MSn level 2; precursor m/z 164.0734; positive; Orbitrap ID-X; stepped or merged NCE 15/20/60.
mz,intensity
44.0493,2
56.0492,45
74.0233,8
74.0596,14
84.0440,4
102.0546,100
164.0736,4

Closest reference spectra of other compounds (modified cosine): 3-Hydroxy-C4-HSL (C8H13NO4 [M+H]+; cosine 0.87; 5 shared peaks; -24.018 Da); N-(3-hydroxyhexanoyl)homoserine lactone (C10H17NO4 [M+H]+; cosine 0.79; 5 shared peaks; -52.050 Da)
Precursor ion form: [M]+
Determine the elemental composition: C6H14NO2S+
Fragment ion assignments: 102.0546 C4H8NO2+, 84.0440 C4H6NO+, 74.0596 C3H8NO+, 74.0233 C2H4NO2+, 56.0492 C3H6N+
NPClassifier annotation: Amino acids and Peptides; Small peptides; Aminoacids
Compound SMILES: C[S+](C)CCC(N)C(=O)O
Which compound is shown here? S-Methyl-L-methionine
